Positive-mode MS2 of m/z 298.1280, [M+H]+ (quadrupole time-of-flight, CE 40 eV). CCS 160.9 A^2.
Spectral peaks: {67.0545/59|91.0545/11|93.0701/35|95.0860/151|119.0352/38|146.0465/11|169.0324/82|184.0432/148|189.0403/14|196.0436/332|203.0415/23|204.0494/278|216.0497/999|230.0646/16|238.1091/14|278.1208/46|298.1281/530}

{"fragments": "278.1208 C13H14F2N5+, 216.0497 C7H5F3N5+, 204.0494 C6H5F3N5+, 196.0436 C7H4F2N5+, 184.0432 C6H4F2N5+, 169.0324 C6H3F2N4+, 95.0860 C7H11+, 67.0545 C5H7+", "neutral_losses": "FH (hydrogen fluoride) to 278.1208", "formula": "C13H14F3N5", "smiles": "FC(F)(F)c1nc(N2CCC3CCCC32)c2nc[nH]c2n1"}
